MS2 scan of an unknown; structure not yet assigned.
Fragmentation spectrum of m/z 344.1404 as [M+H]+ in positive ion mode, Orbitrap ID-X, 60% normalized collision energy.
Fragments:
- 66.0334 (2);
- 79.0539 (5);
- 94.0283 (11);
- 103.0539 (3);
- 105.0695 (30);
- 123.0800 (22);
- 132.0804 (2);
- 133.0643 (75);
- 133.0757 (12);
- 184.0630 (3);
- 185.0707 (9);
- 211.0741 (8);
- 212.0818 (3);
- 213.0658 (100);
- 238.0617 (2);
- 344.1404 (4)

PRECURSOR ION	C21H18N3O2+
FORMULA	C21H17N3O2
RDBE	15
SMILES	Cc1cc(C)cc(C(=O)Nc2ccc(-c3nc4ncccc4o3)cc2)c1
NAME	3,5-dimethyl-N-[4-([1,3]oxazolo[4,5-b]pyridin-2-yl)phenyl]benzamide
